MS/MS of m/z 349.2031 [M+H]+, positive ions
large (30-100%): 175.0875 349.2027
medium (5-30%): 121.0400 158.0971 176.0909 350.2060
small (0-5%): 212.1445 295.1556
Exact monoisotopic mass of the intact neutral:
348.1950
What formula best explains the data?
C21H24N4O
Key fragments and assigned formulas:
295.1556 C17H19N4O+, 175.0875 C10H11N2O+, 158.0971 C11H12N+, 121.0400 C6H5N2O+
2D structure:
Cc1cccc2c(CCNC(=O)c3ccc(NCC4CC4)nc3)c[nH]c12
Which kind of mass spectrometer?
Bruker timsTOF Pro 2
Energy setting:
20 eV
CCS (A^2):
186.8
